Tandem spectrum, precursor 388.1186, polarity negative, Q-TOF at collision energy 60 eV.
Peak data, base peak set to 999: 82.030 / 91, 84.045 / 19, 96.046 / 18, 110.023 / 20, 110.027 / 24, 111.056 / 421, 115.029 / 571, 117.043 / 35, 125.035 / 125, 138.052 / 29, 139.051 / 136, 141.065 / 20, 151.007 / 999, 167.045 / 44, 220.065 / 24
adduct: [M-H]-
formula: C18H20ClN5O3
fragments: 151.007 C7H4ClN2-, 115.029 C7H3N2-, 111.056 C5H7N2O-
rdbe: 11
smiles: CN1C(=O)CCC(NC(=O)N2CCN(c3ccc(C#N)cc3Cl)CC2)C1=O
